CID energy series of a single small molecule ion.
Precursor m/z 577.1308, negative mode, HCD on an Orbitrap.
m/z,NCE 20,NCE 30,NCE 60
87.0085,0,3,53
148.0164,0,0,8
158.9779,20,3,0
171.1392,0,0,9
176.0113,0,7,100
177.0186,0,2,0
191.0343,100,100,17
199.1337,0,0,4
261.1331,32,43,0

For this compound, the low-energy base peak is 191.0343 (C10H7O4-) and the high-energy base peak is 176.0113 (C9H4O4-).
ADDUCT: [M+Cl]-
FORMULA: C24H30O14
SMILES: COc1cc2ccc(=O)oc2cc1OC1OC(COC2OC(C)C(O)C(O)C2O)C(O)C(OC(C)=O)C1O
